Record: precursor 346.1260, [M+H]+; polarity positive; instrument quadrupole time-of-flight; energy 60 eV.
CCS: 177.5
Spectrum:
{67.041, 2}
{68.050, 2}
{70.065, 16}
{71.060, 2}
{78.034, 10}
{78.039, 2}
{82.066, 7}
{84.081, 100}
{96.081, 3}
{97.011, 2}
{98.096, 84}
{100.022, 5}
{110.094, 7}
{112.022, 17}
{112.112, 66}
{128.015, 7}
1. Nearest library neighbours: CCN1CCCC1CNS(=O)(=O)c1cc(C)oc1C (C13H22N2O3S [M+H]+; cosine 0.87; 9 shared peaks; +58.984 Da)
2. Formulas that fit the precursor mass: C14H23N3O3S2 (+1.9 ppm), C9H21F2N7OS2 (-8.6 ppm), C19H23NOS2 (-9.8 ppm); 70 CHNOPSFCl formulas within 10 ppm
3. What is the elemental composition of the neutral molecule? C14H23N3O3S2
4. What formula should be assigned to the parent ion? C14H24N3O3S2+
5. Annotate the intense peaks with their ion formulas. 112.112 C7H14N+, 112.022 C5H6NS+, 98.096 C6H12N+, 84.081 C5H10N+, 70.065 C4H8N+
6. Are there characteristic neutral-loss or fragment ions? 70.065 = pyrrolinium (proline/pyrrolidine immonium)
7. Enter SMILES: CCN1CCCC1CNS(=O)(=O)c1ccc(CNC(C)=O)s1
